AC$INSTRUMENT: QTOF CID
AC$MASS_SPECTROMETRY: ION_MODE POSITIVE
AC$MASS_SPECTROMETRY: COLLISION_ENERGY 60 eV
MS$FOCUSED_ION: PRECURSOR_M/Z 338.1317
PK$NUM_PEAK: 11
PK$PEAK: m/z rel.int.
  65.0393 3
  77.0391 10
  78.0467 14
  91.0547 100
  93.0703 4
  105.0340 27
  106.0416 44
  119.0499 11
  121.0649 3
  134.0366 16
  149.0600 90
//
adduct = [M+H]+
formula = C16H17F2N3O3
smiles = COc1cc(C)ccc1C(=O)NC1(c2noc(C(F)F)n2)CCC1
